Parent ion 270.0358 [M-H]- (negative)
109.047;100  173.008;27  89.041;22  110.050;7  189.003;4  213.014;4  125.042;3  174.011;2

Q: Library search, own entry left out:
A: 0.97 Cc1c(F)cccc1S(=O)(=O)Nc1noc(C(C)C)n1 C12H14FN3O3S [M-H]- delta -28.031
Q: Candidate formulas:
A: C11H14NO3PS (-0.5 ppm), C10H10FN3O3S (+1.4 ppm), C8H15FNO4PS (-4.7 ppm), C12H11ClFNO3 (+7.1 ppm), C10H7F2N3O4 (+9.6 ppm); 35 CHNOPSFCl formulas within 10 ppm
Q: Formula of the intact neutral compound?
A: C10H10FN3O3S
Q: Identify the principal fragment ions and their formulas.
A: 173.008 C7H6FO2S-, 109.047 C7H6F-
Q: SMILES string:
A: c1(NS(=O)(=O)c2cccc(F)c2C)nonc1C
Q: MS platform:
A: Bruker timsTOF Pro 2
Q: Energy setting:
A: 40 eV
Q: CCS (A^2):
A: 151.9
